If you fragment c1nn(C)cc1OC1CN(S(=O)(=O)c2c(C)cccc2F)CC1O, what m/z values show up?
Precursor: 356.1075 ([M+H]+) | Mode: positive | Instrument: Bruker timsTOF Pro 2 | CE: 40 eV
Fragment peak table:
(240.050 0.067)[C11H11FNO2S+] (173.008 0.673)[C7H6FO2S+] (157.013 0.085)[C7H6FOS+] (137.054 0.298) (125.041 0.074)
(109.046 1.000)[C7H6F+] (99.056 0.281)[C4H7N2O+] (83.030 0.084)
